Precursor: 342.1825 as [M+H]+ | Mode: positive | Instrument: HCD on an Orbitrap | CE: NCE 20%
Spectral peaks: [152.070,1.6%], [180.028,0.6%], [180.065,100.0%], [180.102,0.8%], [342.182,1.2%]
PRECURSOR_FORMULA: C19H24N3O3+. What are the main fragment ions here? 180.065 C9H10NO3+. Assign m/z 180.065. C9H10NO3+. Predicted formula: C19H23N3O3. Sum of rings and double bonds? 10. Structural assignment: COc1cn(CC(=O)N2CCN(c3ccccc3)CC2)c(C)cc1=O.
